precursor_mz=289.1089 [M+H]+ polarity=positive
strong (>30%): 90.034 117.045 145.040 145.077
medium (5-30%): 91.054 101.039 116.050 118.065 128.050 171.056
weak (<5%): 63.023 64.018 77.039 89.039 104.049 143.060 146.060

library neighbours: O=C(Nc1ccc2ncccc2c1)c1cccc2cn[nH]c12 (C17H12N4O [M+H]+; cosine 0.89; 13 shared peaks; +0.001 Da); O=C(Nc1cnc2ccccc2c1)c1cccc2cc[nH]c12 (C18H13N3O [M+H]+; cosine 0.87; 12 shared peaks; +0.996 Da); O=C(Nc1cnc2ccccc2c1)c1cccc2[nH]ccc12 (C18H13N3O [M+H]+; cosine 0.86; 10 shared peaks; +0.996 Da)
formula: C17H12N4O
diagnostic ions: 77.039 = phenyl
groups: amide; benzene ring; pyridine; pyrazole
smiles: O=C(Nc1cnc2ccccc2c1)c1cccc2cn[nH]c12
instrument: Bruker timsTOF Pro 2
collision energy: 60 eV
ccs: 166.4
